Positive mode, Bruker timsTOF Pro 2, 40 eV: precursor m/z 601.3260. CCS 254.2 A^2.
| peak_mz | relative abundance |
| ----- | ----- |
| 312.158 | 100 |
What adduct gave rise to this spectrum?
[2M+Na]+
Predicted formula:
C17H23NO3
Label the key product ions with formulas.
312.158 C17H23NNaO3+
Double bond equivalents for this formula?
7
